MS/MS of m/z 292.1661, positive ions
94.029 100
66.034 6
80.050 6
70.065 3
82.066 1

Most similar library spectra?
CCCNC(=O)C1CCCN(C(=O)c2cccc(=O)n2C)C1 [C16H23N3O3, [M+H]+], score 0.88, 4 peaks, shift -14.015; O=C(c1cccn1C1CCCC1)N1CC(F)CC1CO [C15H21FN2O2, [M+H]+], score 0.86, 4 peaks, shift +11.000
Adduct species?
[M+H]+
Determine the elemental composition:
C15H21N3O3
What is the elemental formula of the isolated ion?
C15H22N3O3+
What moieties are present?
carboxylic acid; amide; tertiary amine
Best-matching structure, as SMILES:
O=C(O)CN(CC1CC1)C1CC(NC(=O)c2ccc[nH]2)C1
Which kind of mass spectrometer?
Bruker timsTOF Pro 2
Which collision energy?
60 eV
Collision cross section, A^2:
174.2
